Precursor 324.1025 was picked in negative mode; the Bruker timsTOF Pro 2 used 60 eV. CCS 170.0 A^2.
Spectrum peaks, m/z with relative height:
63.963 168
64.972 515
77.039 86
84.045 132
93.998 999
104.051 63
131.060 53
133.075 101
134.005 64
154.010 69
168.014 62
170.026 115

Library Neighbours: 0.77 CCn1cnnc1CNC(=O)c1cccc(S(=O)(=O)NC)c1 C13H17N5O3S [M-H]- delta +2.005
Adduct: [M-H]-
Neutral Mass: 325.1096
Candidate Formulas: C14H19N3O4S (+0.5 ppm), C15H12FN7O (+3.2 ppm), C17H21ClFNS (+9.4 ppm); 58 CHNOPSFCl formulas within 10 ppm
Formula: C14H19N3O4S
Precursor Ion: C14H18N3O4S-
Fragments: 170.026 C10H4NO2-; 93.998 CH4NO2S-; 84.045 C4H6NO-; 64.972 HO2S-; 63.963 O2S-
Rdbe: 7
Groups: amide, lactam, sulfonamide, benzene ring
Smiles: CNS(=O)(=O)c1cccc(CNC(=O)CN2CCCC2=O)c1
